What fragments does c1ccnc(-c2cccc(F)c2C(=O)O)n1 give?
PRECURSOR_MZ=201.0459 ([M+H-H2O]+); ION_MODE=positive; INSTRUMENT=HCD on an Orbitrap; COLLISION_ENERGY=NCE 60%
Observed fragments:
146.040  31%
147.035  100%
165.045  42%
173.050  20%
201.045  32%
